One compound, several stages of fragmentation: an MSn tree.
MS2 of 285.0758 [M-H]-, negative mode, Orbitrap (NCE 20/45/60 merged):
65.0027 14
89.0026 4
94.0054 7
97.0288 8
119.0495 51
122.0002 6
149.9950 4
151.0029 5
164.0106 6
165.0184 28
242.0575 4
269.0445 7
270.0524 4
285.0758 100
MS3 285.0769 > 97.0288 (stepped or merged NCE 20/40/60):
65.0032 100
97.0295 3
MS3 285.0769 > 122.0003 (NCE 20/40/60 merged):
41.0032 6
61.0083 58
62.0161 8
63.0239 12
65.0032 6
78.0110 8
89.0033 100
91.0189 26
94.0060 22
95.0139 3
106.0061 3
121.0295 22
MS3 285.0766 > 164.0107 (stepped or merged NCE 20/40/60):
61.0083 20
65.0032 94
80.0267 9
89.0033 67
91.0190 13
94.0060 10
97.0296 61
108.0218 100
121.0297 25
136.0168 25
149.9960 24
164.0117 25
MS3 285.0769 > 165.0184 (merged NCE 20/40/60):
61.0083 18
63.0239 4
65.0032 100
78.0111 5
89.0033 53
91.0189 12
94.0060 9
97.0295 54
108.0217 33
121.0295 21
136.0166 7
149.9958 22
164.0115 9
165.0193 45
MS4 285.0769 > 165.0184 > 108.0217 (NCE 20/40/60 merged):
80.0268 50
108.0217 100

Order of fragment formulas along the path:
C16H13O5- -(C11H8O3)-> C5H5O2-
C16H13O5- -(C10H11O2)-> C6H2O3-
C16H13O5- -(C8H8O)-> C8H5O4- -(C2HO2)-> C6H4O2-
Predicted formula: C16H14O5. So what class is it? Phenylpropanoids and polyketides > Linear 1,3-diarylpropanoids. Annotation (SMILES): COc1cc(O)cc(O)c1C(=O)C=Cc1ccc(O)cc1. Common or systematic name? Helichrysetin.
